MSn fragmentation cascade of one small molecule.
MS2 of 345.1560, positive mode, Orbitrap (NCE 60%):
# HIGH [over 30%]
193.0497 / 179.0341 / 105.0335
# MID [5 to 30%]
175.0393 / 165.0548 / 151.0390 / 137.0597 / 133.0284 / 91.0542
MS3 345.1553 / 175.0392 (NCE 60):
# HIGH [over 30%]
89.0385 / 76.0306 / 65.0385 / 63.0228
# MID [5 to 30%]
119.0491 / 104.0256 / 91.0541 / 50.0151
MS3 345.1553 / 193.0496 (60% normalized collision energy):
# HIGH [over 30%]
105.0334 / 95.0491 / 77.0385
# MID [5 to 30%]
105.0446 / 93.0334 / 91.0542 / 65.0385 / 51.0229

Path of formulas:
C17H21N4O4+, minus C7H14N4O gives C10H7O3+
C17H21N4O4+, minus C7H12N4 gives C10H9O4+
{"adduct": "[M+H]+", "formula": "C17H20N4O4", "smiles": "COc1cc(C)c(C(=O)N2CCCC2c2nncn2C)cc1C(=O)O"}
